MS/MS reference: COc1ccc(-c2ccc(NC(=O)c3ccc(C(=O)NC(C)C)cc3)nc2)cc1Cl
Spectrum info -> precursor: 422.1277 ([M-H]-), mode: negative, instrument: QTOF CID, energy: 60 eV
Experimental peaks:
+++ (above 30% of base peak): m/z 245.013
++ (5-30%): m/z 209.035; 219.008
+ (below 5%): m/z 406.098
CCS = 222.5
